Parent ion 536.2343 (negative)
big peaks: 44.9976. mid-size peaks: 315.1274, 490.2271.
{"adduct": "[M+HCOO]-", "neutral_mass": "491.2355", "candidate_formulas": "C27H39ClNO3P (+1.0 ppm), C27H33N5O2S (+1.2 ppm), C25H35FN3O4P (+2.4 ppm), C24H31F2N5O4 (+3.4 ppm), C19H38ClN9S2 (-3.9 ppm); 93 CHNOPSFCl formulas within 5 ppm", "formula": "C27H33N5O2S", "fragments": "490.2271 C27H32N5O2S-, 315.1274 C16H19N4OS-", "name": "2-({6-[4-(2-METHOXYPHENYL)PIPERAZIN-1-YL]PYRIMIDIN-4-YL}SULFANYL)-N-(4-PHENYLBUTAN-2-YL)ACETAMIDE", "smiles": "C(C)(CCc1ccccc1)NC(=O)CSc1cc(N2CCN(c3ccccc3OC)CC2)ncn1", "instrument": "Orbitrap ID-X", "collision_energy": "NCE 20%"}
